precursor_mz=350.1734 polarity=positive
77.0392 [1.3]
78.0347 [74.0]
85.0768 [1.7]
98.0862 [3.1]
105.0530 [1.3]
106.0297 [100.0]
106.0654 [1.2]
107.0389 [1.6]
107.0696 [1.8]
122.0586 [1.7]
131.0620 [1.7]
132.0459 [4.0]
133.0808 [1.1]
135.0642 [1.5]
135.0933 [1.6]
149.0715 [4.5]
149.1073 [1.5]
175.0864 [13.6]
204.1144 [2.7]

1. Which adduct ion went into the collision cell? [M+H]+
2. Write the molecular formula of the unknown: C18H19N7O
3. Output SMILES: c1cccc(-n2nnnc2CN2CCN(C(=O)c3cccnc3)CC2)c1
4. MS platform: Bruker timsTOF Pro 2
5. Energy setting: 60 eV
6. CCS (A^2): 183.6
